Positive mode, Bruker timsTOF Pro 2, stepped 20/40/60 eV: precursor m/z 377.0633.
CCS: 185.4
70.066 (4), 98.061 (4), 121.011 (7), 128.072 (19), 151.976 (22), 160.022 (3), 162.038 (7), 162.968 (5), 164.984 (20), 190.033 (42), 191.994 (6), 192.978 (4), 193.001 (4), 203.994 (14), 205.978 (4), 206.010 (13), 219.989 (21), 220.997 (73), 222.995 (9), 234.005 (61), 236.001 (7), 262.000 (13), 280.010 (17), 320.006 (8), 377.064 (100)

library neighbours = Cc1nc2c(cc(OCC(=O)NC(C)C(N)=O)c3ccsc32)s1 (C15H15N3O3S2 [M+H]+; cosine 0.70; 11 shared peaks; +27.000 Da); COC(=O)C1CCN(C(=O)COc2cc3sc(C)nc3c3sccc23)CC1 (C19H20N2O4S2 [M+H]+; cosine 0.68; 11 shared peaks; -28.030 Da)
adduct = [M+H]+
formula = C17H16N2O4S2
groups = ester; amide; benzene ring; thiophene; thiazole
smiles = Cc1nc2c(cc(OCC(=O)OCC(=O)NC3CC3)c3ccsc32)s1
